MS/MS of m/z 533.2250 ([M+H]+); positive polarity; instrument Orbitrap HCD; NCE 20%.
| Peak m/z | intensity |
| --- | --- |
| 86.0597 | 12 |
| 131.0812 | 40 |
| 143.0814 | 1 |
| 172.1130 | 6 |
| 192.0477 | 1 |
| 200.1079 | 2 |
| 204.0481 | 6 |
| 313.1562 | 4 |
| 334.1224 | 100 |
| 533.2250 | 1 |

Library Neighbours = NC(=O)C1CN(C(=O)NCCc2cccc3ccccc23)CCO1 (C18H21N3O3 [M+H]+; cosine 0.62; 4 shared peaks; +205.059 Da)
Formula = C26H33FN4O5S
Precursor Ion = C26H34FN4O5S+
Fragments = 313.1562 C15H22FN2O4+; 204.0481 C11H10NOS+; 172.1130 C9H15FNO+; 131.0812 C5H11N2O2+; 86.0597 C4H8NO+
Groups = amide, phenol, alcohol, benzene ring, pyrrolidine, thiazole
Smiles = C1C(O)CN(C(=O)C(NC(=O)C2(F)CC2)C(C)(C)C)C1C(=O)NCc1ccc(-c2scnc2C)cc1O
